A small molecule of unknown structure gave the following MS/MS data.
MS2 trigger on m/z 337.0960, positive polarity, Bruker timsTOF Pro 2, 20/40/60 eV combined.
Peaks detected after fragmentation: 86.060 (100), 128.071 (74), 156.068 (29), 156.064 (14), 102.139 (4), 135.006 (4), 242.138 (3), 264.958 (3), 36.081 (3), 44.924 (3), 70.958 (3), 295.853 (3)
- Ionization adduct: [M+H-NH3]+
- Predicted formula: C16H20ClN3O4
- Please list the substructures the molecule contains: amide; alcohol; benzene ring; pyrrolidine; aryl chloride
- What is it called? 2-{[(2R,4S)-1-acetyl-4-hydroxypyrrolidin-2-yl]formamido}-2-(3-chlorophenyl)propanamide
- Candidate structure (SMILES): C(N)(=O)C(C)(NC(=O)C1CC(O)CN1C(C)=O)c1cccc(Cl)c1
